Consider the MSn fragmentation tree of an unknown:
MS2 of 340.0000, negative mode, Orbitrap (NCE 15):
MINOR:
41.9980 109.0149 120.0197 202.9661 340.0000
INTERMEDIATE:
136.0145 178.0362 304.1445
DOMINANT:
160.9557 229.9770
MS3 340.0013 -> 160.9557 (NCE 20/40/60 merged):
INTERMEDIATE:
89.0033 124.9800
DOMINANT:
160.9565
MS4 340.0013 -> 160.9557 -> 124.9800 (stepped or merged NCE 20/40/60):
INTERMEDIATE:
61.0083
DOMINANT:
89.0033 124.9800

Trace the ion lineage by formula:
C12H8Cl2N5O3- -(C6H5N5O2)-> C6H3Cl2O- -(ClH)-> C6H2ClO-
Determine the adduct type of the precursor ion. [M-H]-
Predicted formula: C12H9Cl2N5O3
Give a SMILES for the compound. n1onc(-c2noc(C(C)Oc3ccc(Cl)cc3Cl)n2)c1N
